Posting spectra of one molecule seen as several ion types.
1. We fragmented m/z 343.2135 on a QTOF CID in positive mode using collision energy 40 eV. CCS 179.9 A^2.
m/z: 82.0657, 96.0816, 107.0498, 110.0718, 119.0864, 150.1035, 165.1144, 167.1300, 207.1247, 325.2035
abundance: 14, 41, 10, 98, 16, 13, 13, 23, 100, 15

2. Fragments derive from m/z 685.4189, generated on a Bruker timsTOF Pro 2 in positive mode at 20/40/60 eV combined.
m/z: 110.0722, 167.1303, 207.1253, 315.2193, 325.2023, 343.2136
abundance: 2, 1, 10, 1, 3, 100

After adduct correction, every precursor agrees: 342.2062 from 343.2135 as [M+H]+, 342.2058 from 685.4189 as [2M+H]+.
Formula	C19H26N4O2
Fragments	from the [M+H]+ precursor, 207.1247 C10H15N4O+; 167.1300 C8H15N4+; 119.0864 C9H11+; 110.0718 C5H8N3+; 96.0816 C6H10N+
Smiles	CC(C)c1cccc(OCC(=O)N2CCC(c3nncn3C)CC2)c1
